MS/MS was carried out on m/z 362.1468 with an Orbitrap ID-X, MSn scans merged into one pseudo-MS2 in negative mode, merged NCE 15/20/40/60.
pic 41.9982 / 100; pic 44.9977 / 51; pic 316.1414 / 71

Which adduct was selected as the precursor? [M+HCOO]-
Formulas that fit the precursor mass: C15H19N5O3 (-0.6 ppm), C10H22F3N5OS (-3.5 ppm), C14H23NO7 (+3.6 ppm); 17 CHNOPSFCl formulas within 5 ppm
What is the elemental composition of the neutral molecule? C15H19N5O3
Any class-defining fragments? 41.9982 = cyanate
What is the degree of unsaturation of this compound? 9
Functional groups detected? amide, pyridine, morpholine
Top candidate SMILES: CC(C)NC(=O)c1nc(-c2ccnc(N3CCOCC3)c2)no1
Title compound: 3-[2-(MORPHOLIN-4-YL)PYRIDIN-4-YL]-N-(PROPAN-2-YL)-1,2,4-OXADIAZOLE-5-CARBOXAMIDE
